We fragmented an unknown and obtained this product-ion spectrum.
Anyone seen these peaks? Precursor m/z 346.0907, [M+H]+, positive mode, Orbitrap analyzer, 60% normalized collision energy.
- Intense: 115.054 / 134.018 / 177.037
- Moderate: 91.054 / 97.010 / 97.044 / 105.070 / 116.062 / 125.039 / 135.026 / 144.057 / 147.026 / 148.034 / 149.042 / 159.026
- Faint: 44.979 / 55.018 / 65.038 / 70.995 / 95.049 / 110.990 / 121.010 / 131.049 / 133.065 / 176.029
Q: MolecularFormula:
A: C18H16FNO3S
Q: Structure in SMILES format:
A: O=C(COc1ccccc1F)NCCc1ccc(-c2ccoc2)s1
